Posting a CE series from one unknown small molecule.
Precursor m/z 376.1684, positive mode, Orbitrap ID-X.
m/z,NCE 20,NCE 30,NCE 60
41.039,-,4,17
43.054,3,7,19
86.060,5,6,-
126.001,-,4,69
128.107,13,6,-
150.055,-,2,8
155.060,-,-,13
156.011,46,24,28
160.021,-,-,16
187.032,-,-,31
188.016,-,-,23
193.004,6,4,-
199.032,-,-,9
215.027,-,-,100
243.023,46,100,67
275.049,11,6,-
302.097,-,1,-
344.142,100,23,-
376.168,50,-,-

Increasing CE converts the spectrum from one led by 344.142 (C18H22N3O2S+) to one led by 215.027 (C11H7N2OS+).
Q: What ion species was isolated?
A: [M+H]+
Q: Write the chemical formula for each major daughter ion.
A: 344.142 C18H22N3O2S+, 275.049 C13H11N2O3S+, 243.023 C12H7N2O2S+, 215.027 C11H7N2OS+, 188.016 C10H6NOS+, 187.032 C10H7N2S+, 156.011 C6H6NO2S+, 155.060 C10H7N2+
Q: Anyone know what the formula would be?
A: C19H25N3O3S
Q: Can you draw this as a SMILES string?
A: CCCN(CCC)C(=O)c1ccc(NC(=O)c2scnc2COC)cc1
